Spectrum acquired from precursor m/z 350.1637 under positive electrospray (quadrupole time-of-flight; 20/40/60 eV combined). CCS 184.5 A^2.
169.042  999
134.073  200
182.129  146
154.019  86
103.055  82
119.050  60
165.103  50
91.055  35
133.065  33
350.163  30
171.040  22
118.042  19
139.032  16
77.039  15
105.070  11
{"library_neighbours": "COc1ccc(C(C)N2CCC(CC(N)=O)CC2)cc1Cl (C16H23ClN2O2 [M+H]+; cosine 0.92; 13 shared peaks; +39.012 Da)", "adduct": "[M+H]+", "candidate_formulas": "C18H24ClN3O2 (+2.1 ppm), C16H29ClNO3P (-2.7 ppm), C15H28ClN3O2S (-7.6 ppm), C11H23N7O4S (+9.2 ppm); 54 CHNOPSFCl formulas within 10 ppm", "formula": "C18H24ClN3O2", "fragments": "182.129 C9H16N3O+, 169.042 C9H10ClO+, 165.103 C9H13N2O+, 119.050 C8H7O+, 103.055 C8H7+", "smiles": "COc1ccc(C(C)NC2CCC(Cc3nnc(C)o3)C2)cc1Cl"}
